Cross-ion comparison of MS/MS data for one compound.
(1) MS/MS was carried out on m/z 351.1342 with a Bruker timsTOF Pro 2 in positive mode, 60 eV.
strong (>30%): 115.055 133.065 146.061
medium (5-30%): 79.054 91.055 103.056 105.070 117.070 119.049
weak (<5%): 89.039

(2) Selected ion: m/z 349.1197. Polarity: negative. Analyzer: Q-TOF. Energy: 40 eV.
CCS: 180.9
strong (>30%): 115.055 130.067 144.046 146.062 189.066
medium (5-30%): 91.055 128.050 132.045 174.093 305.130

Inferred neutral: 350.1269 from 351.1342 as [M+H]+; 350.1270 from 349.1197 as [M-H]-
{"formula": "C20H18N2O4", "fragments": "from the [M+H]+ precursor, 146.061 C9H8NO+; 133.065 C9H9O+; 115.055 C9H7+; 105.070 C8H9+; 91.055 C7H7+", "smiles": "O=C(CN1Cc2ccccc2C1=O)NC1CC(C(=O)O)c2ccccc21"}
